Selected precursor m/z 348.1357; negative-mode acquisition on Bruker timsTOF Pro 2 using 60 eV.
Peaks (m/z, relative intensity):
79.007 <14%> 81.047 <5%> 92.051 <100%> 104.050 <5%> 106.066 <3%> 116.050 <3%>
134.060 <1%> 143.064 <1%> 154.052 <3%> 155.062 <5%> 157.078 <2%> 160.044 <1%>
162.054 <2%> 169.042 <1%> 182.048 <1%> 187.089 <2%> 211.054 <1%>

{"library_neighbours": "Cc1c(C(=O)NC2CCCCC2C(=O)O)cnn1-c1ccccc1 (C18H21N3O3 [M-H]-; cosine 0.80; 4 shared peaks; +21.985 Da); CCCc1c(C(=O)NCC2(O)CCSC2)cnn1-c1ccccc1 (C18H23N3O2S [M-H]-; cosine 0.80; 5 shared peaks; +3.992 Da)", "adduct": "[M-H]-", "formula": "C20H19N3O3", "smiles": "COCc1c(C(=O)Nc2ccc3c(c2)COC3)cnn1-c1ccccc1"}
